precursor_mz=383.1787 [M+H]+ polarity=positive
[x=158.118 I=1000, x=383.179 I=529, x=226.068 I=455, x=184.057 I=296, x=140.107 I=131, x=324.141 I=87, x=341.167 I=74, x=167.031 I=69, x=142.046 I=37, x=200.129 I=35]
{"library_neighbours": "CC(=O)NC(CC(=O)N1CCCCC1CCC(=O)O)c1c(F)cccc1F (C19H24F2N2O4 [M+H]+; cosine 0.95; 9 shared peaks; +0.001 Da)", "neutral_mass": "382.1704", "candidate_formulas": "C19H24F2N2O4 (+2.6 ppm), C12H21F3N8O3 (+6.7 ppm), C14H31ClN6S2 (-6.8 ppm); 86 CHNOPSFCl formulas within 10 ppm", "formula": "C19H24F2N2O4", "fragments": "226.068 C11H10F2NO2+; 184.057 C9H8F2NO+; 158.118 C8H16NO2+", "smiles": "CC(=O)NC(CC(=O)N1CCCC(CCC(=O)O)C1)c1c(F)cccc1F", "instrument": "Bruker timsTOF Pro 2", "collision_energy": "20 eV", "ccs": "184.2"}
